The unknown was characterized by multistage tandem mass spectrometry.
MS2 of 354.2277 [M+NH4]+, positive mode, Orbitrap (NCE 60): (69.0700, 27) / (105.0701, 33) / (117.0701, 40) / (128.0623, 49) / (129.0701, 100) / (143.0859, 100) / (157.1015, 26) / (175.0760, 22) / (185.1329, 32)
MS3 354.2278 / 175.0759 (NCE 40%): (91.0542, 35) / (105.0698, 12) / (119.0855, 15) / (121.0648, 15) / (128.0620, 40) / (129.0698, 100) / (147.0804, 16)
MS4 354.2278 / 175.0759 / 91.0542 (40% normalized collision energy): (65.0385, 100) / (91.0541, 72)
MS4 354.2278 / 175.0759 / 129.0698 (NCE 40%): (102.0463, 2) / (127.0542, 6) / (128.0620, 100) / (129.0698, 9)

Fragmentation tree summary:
C19H32NO5+, minus C8H21NO3 gives C11H11O2+, minus C4H4O2 gives C7H7+
C19H32NO5+, minus C8H21NO3 gives C11H11O2+, minus CH2O2 gives C10H9+
1. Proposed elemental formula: C19H28O5
2. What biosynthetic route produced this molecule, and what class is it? Terpenoids / Sesquiterpenoids
3. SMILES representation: C=C1C(=O)OC2CC(C)=C(C(C)CCCO)C(OC(=O)C(C)C)C12
4. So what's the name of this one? 6-O-Isobutyrylbritannilactone
5. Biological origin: Pentanema britannicum, Inula japonica
